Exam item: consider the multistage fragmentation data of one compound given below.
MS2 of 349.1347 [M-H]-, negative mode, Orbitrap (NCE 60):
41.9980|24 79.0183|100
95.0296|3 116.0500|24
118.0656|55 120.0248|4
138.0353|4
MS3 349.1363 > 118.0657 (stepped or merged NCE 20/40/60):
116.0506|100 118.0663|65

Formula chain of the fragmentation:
C21H18FN2O2- -(C13H10FNO2)-> C8H8N-
Q: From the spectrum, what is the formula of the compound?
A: C21H19FN2O2
Q: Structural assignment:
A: O=C(NCC(c1ccco1)N1CCc2ccccc21)c1cccc(F)c1
